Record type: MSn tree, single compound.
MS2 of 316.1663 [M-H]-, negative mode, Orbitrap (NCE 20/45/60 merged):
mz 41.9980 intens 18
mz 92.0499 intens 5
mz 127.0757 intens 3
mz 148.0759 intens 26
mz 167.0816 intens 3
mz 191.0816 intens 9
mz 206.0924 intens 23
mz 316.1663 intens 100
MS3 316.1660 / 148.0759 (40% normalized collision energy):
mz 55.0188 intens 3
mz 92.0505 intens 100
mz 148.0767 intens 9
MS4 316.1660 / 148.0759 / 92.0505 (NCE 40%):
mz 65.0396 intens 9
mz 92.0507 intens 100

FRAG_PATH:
C17H22N3O3-, minus C8H12N2O2 gives C9H10NO-, minus C3H4O gives C6H6N-
Question: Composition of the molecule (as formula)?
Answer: C17H23N3O3
Question: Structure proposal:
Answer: CCC(=O)Nc1ccc(C(=O)NNC(=O)C2CCCCC2)cc1
